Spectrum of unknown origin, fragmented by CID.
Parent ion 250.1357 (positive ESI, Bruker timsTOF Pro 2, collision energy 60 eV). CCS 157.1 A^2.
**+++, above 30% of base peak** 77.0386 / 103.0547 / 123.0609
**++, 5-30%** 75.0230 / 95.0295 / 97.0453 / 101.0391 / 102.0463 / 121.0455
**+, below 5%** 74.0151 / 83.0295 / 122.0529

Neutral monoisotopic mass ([M+H]+): 250.1357 - 1.0073 = 249.1284 Da
Accurate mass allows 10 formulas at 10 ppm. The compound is C13H16FN3O (+2.7 ppm, 7 rings plus double bonds).
Main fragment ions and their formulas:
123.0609 C8H8F+, loss of C5H9N3O
103.0547 C8H7+, loss of C5H10FN3O
97.0453 C6H6F+, loss of C7H11N3O
95.0295 C6H4F+, loss of C7H13N3O
77.0386 C6H5+, loss of C7H12FN3O; phenyl
For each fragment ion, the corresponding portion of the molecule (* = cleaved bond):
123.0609 *Cc1ccc(F)cc1C
103.0547 *Cc1ccc(*)cc1C
97.0453 *c1ccc(F)cc1*
95.0295 *c1ccc(F)cc1*
Result: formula C13H16FN3O, SMILES Cc1cc(F)ccc1CNc1nnc(C(C)C)o1
